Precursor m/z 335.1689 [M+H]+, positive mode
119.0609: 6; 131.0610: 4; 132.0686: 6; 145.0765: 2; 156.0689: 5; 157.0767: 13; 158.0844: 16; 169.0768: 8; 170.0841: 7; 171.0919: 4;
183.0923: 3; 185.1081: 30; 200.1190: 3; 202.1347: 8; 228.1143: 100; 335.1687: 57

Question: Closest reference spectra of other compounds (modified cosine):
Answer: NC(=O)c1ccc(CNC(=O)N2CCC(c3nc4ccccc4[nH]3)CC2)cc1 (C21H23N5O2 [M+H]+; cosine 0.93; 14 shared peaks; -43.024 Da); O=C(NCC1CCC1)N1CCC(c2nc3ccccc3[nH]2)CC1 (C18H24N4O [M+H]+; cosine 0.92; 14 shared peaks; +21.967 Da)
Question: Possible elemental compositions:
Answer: C12H18N10O2 (+0.6 ppm), C16H25ClF2N2O (-2.2 ppm), C9H22ClF3N8 (+2.4 ppm), C17H20F2N4O (+3.3 ppm), C11H25ClF2N4O3 (+9.9 ppm); 36 CHNOPSFCl formulas within 10 ppm
Question: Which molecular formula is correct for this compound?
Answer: C17H20F2N4O
Question: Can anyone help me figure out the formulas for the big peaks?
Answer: 228.1143 C13H14N3O+; 185.1081 C9H14FN2O+; 158.0844 C10H10N2+
Question: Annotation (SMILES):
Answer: O=C(NC1CC(F)(F)C1)N1CCC(c2nc3ccccc3[nH]2)CC1
Question: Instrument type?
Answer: Bruker timsTOF Pro 2
Question: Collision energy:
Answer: stepped 20/40/60 eV
Question: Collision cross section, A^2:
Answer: 177.3
